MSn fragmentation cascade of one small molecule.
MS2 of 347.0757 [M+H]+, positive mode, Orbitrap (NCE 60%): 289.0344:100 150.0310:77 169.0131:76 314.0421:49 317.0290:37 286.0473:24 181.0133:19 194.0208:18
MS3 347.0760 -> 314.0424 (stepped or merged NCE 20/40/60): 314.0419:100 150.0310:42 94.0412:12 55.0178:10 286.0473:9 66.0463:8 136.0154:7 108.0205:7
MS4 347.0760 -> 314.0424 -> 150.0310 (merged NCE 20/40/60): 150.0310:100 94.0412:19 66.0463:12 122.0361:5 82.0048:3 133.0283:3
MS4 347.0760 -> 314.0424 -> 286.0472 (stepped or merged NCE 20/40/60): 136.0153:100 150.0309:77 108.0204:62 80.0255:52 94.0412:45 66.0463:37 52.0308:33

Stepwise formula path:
C17H15O8+ -(CH5O)-> C16H10O7+ -(C8H4O4)-> C8H6O3+
C17H15O8+ -(CH5O)-> C16H10O7+ -(CO)-> C15H10O6+
Formula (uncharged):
C17H14O8
NP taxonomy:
Shikimates and Phenylpropanoids > Flavonoids > Flavones
Compound:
Ganhuangenin
Q: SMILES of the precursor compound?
COc1c(O)ccc(O)c1-c1cc(=O)c2c(O)cc(O)c(OC)c2o1
